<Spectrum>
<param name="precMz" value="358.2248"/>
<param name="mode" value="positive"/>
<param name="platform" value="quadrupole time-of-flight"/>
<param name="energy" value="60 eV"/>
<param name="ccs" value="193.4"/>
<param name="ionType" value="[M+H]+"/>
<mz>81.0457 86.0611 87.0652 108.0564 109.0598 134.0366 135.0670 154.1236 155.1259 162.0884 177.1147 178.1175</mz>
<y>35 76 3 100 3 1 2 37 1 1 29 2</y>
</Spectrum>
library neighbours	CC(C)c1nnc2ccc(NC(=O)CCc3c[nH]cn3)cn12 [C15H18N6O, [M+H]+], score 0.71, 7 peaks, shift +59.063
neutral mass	357.2165
formula	C19H27N5O2
precursor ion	C19H28N5O2+
smiles	CC(C)c1nnc2ccc(NC(=O)C3COCCN3C3CCCC3)cn12
